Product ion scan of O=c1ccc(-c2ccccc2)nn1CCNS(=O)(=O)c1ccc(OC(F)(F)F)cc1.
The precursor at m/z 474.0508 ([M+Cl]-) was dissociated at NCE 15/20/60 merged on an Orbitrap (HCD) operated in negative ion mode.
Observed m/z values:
strong (>30%): 171.0555 438.0740
medium (5-30%): 157.0525
weak (<5%): 130.9836 158.0607 158.9774
